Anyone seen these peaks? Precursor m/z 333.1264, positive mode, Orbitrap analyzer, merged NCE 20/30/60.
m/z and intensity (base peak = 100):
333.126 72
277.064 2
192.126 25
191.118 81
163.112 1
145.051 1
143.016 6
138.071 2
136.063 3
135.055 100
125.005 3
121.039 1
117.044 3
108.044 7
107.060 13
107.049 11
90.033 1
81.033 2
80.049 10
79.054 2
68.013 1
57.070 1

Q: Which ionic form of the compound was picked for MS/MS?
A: [M+H]+
Q: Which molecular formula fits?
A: C17H20N2O3S
Q: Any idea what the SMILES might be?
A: CCCCOc1ccc(C=NNS(=O)(=O)c2ccccc2)cc1
